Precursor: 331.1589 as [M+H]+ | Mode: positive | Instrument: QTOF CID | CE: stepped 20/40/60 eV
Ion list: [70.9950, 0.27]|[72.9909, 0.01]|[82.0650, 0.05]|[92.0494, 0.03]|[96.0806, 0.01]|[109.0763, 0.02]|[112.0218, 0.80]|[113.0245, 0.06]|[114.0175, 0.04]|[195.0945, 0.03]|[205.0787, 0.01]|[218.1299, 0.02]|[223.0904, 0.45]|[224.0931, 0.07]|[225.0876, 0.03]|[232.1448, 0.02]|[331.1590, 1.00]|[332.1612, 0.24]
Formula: C17H22N4OS
Smiles: Cc1nc(CN2CCC(C(=O)NCc3cccnc3)CC2)cs1
